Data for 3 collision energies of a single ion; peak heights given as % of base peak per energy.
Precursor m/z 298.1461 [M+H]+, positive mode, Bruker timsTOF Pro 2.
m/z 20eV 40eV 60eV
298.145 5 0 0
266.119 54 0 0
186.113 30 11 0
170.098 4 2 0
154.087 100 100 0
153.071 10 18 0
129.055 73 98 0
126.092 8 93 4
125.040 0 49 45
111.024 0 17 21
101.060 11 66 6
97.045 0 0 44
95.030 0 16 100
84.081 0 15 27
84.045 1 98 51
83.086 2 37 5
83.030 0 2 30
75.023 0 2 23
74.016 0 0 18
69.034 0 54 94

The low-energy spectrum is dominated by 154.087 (C8H12NO2+), the high-energy spectrum by 95.030 (C6H4F+).
{"formula": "C15H20FNO4", "name": "methyl 3-{[2-(4-fluorophenoxy)propyl]carbamoyl}-2-methylpropanoate", "smiles": "COC(=O)C(C)CC(=O)NCC(C)Oc1ccc(F)cc1"}
